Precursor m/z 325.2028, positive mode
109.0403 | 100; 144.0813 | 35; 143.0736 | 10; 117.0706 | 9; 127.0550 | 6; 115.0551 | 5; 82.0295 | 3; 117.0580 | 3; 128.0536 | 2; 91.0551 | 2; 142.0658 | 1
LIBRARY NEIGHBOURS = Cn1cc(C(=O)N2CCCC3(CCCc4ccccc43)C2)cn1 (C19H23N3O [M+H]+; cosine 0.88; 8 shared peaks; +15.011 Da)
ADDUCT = [M+H]+
FORMULA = C19H24N4O
PRECURSOR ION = C19H25N4O+
FRAGMENTS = 144.0813 C10H10N+; 143.0736 C10H9N+; 127.0550 C10H7+; 115.0551 C9H7+; 109.0403 C5H5N2O+
SMILES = c1ccc2c(CCNC(=O)c3cnn(C(C)(C)C)c3C)c[nH]c2c1
NAME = 1-tert-butyl-N-[2-(1H-indol-3-yl)ethyl]-5-methyl-1H-pyrazole-4-carboxamide
INSTRUMENT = Bruker timsTOF Pro 2
COLLISION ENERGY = 60 eV
CCS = 179.0
